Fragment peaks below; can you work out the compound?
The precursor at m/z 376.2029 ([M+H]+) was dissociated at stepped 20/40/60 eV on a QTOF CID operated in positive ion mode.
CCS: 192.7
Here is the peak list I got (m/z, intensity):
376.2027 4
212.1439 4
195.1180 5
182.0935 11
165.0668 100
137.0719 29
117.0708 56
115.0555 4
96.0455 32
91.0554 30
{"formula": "C23H25N3O2", "smiles": "Cc1nc(C)c(CC(=O)NC(CCc2ccccc2)c2ccccc2)c(=O)[nH]1"}
